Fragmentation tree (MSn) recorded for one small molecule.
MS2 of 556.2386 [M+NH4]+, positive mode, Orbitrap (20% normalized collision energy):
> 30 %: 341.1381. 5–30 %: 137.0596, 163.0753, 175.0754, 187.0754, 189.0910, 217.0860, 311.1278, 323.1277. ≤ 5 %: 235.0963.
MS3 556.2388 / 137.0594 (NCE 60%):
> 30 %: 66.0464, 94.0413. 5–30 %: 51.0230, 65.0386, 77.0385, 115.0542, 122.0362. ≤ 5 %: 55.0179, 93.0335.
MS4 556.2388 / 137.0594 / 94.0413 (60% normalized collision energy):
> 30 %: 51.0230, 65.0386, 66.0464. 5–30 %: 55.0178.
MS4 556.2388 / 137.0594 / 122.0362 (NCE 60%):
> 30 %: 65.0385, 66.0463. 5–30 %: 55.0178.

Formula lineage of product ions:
C26H38NO12+, minus C18H29NO10 gives C8H9O2+, minus C2H3O gives C6H6O+
C26H38NO12+, minus C18H29NO10 gives C8H9O2+, minus CH3 gives C7H6O2+
formula: C26H34O12
smiles: COc1cc(CC2(O)COC(c3ccc(OC4OC(CO)C(O)C(O)C4O)c(OC)c3)C2CO)ccc1O
name: Olivil 4'-O-beta-D-glucopyranoside
reported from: Eucommia ulmoides, Cerbera manghas
